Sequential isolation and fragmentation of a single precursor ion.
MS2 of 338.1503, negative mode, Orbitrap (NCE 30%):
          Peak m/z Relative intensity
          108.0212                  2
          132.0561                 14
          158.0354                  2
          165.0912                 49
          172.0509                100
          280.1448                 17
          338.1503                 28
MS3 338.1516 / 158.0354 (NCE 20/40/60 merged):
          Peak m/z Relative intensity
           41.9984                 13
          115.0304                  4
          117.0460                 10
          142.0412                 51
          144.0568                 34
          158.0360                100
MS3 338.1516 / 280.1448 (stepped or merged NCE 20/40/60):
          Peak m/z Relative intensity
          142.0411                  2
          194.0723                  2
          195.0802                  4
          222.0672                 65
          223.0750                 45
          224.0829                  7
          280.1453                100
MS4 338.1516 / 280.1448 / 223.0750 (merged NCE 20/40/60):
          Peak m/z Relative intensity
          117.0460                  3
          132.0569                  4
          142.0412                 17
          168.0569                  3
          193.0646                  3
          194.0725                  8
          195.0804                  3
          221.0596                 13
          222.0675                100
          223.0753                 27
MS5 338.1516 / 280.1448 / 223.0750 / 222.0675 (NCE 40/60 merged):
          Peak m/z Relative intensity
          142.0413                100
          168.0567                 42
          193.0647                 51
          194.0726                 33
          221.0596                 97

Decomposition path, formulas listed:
C19H20N3O3-, minus C11H16O2 gives C8H4N3O-
C19H20N3O3-, minus C2H2O2 gives C17H18N3O-
1. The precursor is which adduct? [M-H]-
2. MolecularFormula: C19H21N3O3
3. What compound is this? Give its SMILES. CCCCOc1cccc(OCC(=O)Nc2nc3ccccc3[nH]2)c1
4. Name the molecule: N-(1H-benzimidazol-2-yl)-2-(3-butoxyphenoxy)acetamide
